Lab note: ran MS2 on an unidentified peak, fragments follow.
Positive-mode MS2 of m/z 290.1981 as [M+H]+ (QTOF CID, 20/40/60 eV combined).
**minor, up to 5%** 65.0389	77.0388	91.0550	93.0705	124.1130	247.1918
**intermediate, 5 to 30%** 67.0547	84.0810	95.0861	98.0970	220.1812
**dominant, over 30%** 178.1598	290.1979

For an [M+H]+ ion, the uncharged species has mass 290.1981 - 1.0073 = 289.1908 Da.
Neutral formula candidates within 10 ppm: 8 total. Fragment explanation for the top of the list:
C15H23N5O +1.9 ppm, 100%
C12H24FN5O2 -2.0 ppm, 97%
C13H28N3O2P -3.8 ppm, 84%
C14H27NO5 +6.6 ppm, 48%
C12H27N5OS -9.7 ppm, 83%
Top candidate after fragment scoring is C15H23N5O at +1.9 ppm with RDBE 7.
Here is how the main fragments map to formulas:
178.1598 C12H20N+, loss of C3H4N4O
98.0970 C6H12N+, loss of C9H12N4O
95.0861 C7H11+, loss of C8H13N5O
84.0810 C5H10N+, loss of C10H14N4O; tetrahydropyridinium (piperidine type)
67.0547 C5H7+, loss of C10H17N5O
Compound: NC(=O)c1ncn(C2CCCN(CC3CC=CCC3)C2)n1; Formula: C15H23N5O
